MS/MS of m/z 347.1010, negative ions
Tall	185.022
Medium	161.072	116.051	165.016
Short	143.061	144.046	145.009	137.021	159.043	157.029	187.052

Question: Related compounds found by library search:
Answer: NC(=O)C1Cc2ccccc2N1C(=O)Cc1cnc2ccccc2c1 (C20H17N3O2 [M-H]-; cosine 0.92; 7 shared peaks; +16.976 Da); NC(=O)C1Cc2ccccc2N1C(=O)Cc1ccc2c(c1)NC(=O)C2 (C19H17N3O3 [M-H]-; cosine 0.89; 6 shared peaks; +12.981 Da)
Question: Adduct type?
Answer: [M-H]-
Question: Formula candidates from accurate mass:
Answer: C18H15F3N2O2 (-0.8 ppm), C13H27ClFO3PS (-2.4 ppm), C10H23Cl2FN6S (+4.8 ppm), C12H26ClFN2O2S2 (-7.3 ppm), C12H18ClFN6O3 (-8.7 ppm); 94 CHNOPSFCl formulas within 10 ppm
Question: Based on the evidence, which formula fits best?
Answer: C18H15F3N2O2
Question: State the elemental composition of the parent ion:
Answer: C18H14F3N2O2-
Question: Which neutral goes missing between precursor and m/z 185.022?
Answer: C9H10N2O
Question: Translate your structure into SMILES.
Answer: NC(=O)C1Cc2ccccc2N1C(=O)Cc1ccc(C(F)(F)F)cc1
Question: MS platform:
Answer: Bruker timsTOF Pro 2
Question: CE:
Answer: 40 eV
Question: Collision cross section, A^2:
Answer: 189.1
